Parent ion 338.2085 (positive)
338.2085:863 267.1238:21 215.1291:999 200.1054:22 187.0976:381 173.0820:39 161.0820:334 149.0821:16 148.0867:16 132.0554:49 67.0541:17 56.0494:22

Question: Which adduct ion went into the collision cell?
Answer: [M+H]+
Question: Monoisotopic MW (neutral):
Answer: 337.2015
Question: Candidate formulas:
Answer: C18H23N7 (-0.8 ppm), C20H26F3N (-1.5 ppm), C17H27F4NO (-4.9 ppm); 13 CHNOPSFCl formulas within 5 ppm
Question: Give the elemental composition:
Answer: C18H23N7
Question: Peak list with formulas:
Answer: 215.1291 C12H15N4+, 187.0976 C10H11N4+, 173.0820 C9H9N4+, 161.0820 C8H9N4+, 132.0554 C7H6N3+
Question: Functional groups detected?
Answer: piperidine, pyrimidine
Question: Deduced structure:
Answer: Cc1cnc(N(C)C2CCCN(c3ncnc4c3ccn4C)C2)nc1
Question: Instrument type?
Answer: Orbitrap ID-X
Question: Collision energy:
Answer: stepped or merged NCE 20/45/60
